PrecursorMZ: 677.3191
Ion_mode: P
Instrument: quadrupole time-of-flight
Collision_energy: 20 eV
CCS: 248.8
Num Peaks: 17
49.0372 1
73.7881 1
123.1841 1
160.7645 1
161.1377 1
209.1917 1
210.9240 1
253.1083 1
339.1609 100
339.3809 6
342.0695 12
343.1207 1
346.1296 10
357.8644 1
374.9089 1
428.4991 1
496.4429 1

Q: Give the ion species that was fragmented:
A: [2M+H]+
Q: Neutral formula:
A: C19H19FN4O
Q: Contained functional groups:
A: amide; benzene ring; indole; piperidine; pyrimidine; aryl fluoride
Q: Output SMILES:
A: Cn1cc(C(=O)N2CCC(c3ccncn3)CC2)c2cc(F)ccc21
